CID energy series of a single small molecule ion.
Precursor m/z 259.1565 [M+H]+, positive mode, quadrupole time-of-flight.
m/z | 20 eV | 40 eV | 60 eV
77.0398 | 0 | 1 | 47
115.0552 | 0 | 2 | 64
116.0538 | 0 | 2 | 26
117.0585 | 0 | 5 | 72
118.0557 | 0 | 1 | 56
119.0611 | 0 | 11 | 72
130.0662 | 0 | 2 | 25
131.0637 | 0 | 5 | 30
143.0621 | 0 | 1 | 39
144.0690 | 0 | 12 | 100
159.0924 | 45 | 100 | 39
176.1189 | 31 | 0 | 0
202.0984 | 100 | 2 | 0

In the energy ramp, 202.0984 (C11H12N3O+) starts as the base peak and 144.0690 (C9H8N2+) ends as it.
Formula: C14H18N4O
Smiles: Cn1nc(CCNC(=O)NC2CC2)c2ccccc21
